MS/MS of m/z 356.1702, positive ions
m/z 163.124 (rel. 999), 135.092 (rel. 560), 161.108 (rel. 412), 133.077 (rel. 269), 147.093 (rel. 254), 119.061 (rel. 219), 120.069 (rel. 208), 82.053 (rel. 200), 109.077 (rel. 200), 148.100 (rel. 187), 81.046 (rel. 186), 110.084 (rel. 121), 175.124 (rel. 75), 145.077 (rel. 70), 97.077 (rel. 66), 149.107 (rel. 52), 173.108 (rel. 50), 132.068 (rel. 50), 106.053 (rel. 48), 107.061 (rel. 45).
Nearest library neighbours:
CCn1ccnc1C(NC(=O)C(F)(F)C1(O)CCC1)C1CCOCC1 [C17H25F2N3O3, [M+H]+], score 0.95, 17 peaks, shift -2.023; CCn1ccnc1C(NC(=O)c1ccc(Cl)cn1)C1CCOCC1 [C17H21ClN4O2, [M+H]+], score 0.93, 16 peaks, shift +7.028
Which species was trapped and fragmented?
[M+H]+
Candidate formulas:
C14H25F3N3O2P (-2.0 ppm), C10H25N7O5S (-2.4 ppm), C16H20F3N5O (+2.6 ppm), C18H23F2NO4 (+9.6 ppm); 46 CHNOPSFCl formulas within 10 ppm
Candidate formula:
C16H20F3N5O
Which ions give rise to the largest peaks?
161.108 C10H13N2+, 149.107 C9H13N2+, 145.077 C9H9N2+, 97.077 C5H9N2+, 82.053 C4H6N2+
Propose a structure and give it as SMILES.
CCn1ccnc1C(Nc1nccc(C(F)(F)F)n1)C1CCOCC1
MS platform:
Bruker timsTOF Pro 2
Which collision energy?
60 eV
Collision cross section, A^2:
175.5
